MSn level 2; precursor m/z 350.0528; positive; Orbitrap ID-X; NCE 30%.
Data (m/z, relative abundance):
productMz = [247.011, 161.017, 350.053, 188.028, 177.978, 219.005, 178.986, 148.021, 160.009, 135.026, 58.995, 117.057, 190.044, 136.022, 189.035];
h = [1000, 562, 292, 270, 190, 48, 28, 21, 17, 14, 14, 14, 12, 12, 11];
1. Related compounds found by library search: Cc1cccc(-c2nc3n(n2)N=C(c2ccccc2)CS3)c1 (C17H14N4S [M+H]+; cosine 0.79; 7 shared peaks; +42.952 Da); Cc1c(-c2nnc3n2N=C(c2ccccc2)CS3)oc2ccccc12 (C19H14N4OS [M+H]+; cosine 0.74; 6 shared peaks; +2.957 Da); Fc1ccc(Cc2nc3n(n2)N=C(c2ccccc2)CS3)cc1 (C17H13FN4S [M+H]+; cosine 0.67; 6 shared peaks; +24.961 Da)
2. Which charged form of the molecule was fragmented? [M+H]+
3. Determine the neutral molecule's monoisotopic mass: 349.0456
4. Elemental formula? C17H11N5S2
5. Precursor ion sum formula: C17H12N5S2+
6. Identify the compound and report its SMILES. c1ccc(C2=Nn3c(nnc3-c3nc4ccccc4s3)SC2)cc1
7. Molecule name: 2-(6-Phenyl-7H-1,2,4-triazolo[3,4-b][1,3,4]thiadiazin-3-yl)-1,3- benzothiazole
